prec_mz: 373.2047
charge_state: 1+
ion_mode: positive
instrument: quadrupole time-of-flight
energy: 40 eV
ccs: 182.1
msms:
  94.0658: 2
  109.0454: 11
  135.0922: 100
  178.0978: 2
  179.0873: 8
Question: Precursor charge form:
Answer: [M+H]+
Question: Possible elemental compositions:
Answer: C20H25FN4O2 (+3.4 ppm), C15H31F2N2O4P (-4.1 ppm), C17H29ClF4N2 (+5.1 ppm), C13H30F2N6S2 (+8.8 ppm); 61 CHNOPSFCl formulas within 10 ppm
Question: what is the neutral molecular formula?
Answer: C20H25FN4O2
Question: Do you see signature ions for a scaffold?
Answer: 109.0454 = fluorobenzyl
Question: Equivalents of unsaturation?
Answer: 10
Question: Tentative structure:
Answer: Cn1ncc2c1CCCC2NC(=O)NC(c1ccc(F)cc1)C1CCCO1
